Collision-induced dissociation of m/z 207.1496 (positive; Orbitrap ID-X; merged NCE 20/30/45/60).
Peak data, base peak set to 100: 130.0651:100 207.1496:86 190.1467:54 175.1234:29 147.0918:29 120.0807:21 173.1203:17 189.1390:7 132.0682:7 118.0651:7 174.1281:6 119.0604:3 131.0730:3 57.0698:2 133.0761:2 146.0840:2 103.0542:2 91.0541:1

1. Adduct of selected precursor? [M+H]+
2. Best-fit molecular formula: C12H18N2O
3. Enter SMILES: CCCCc1ccc(N=CNO)c(C)c1
